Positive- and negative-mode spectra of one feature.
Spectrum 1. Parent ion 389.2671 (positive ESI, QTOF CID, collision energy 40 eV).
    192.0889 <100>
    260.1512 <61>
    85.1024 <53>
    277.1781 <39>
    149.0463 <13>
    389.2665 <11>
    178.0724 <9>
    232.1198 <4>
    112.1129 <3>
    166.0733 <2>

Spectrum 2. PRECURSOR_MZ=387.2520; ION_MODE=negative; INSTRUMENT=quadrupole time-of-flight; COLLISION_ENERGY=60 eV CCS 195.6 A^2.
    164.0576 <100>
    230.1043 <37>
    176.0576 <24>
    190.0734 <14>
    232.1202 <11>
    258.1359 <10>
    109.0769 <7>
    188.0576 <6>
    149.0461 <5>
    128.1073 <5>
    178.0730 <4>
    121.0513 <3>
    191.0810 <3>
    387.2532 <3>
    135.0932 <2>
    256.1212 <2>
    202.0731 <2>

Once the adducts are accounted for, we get 388.2598 from 389.2671 as [M+H]+, 388.2593 from 387.2520 as [M-H]-.
Q: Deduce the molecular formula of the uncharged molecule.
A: C20H32N6O2
Q: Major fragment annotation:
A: from the [M-H]- precursor, 232.1202 C11H14N5O-; 230.1043 C11H12N5O-; 190.0734 C8H8N5O-; 176.0576 C7H6N5O-; 164.0576 C6H6N5O-
Q: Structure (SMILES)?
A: CC(NC(=O)C(C)(C)C(C)C)C1CCCN(c2nc3c(cnn3C)c(=O)[nH]2)C1
Q: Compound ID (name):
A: 2,2,3-trimethyl-N-[1-(1-{1-methyl-4-oxo-1H,4H,5H-pyrazolo[3,4-d]pyrimidin-6-yl}piperidin-3-yl)ethyl]butanamide
